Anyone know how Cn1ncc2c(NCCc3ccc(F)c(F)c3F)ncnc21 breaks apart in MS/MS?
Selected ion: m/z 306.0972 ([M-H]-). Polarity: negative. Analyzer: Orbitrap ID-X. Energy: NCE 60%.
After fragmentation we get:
90.0095 ... 0.08, 105.0143 ... 0.20 <C7H2F->, 121.0517 ... 0.11 <C5H5N4->, 125.0206 ... 0.07 <C7H3F2->, 145.0269 ... 1.00 <C7H4F3->, 148.0627 ... 0.16 <C6H6N5->, 223.0428 ... 0.74, 224.0507 ... 0.69
